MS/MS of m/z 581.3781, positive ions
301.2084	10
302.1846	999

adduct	[2M+Na]+
neutral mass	279.1947
formula	C15H25N3O2
fragments	302.1846 C15H25N3NaO2+
instrument	Bruker timsTOF Pro 2
collision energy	20/40/60 eV combined
ccs	247.4
